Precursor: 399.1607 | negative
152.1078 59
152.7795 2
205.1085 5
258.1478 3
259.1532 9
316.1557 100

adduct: [M-H]-
candidate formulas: C19H24N6O2S (-0.4 ppm), C19H26F6S (+5.1 ppm), C18H35Cl2O3P (-5.3 ppm), C23H28O4S (-7.1 ppm); 119 CHNOPSFCl formulas within 10 ppm
formula: C19H24N6O2S
smiles: Cc1nnc2ccc(NCc3ccc(S(=O)(=O)N4CCCC(C)C4)cc3)nn12
instrument: Bruker timsTOF Pro 2
collision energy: 20/40/60 eV combined
ccs: 204.1
